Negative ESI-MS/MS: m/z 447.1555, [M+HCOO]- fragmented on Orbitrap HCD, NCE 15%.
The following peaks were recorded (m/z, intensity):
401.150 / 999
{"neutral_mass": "402.1571", "formula": "C19H23ClN6O2", "fragments": "401.150 C19H22ClN6O2-", "smiles": "Cn1c(CN2CCC(C3(C)NC(=O)NC3=O)CC2)nnc1-c1ccc(Cl)cc1"}
